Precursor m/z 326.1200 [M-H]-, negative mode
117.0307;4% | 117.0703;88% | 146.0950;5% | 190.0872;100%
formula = C19H18FNO3
smiles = c1cc(F)ccc1CC(=O)N1CC(C(=O)O)C(c2ccccc2)C1
instrument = Bruker timsTOF Pro 2
collision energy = 40 eV
ccs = 190.8
